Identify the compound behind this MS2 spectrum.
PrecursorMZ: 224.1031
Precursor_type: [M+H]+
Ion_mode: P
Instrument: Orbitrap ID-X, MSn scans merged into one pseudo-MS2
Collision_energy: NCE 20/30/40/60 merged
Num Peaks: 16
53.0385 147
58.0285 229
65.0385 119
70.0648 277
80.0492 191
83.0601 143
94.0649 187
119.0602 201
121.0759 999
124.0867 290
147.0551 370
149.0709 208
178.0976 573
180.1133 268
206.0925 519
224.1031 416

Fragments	206.0925 C10H12N3O2+; 180.1133 C9H14N3O+; 178.0976 C9H12N3O+; 147.0551 C8H7N2O+; 124.0867 C6H10N3+; 121.0759 C7H9N2+; 70.0648 C4H8N+; 58.0285 C2H4NO+
Formula	C10H13N3O3
Rdbe	6
Name	1-methyl-2-(1-methyl-1H-pyrazol-4-yl)-5-oxopyrrolidine-3-carboxylic acid
Smiles	CN1C(=O)CC(C(=O)O)C1c1cnn(C)c1
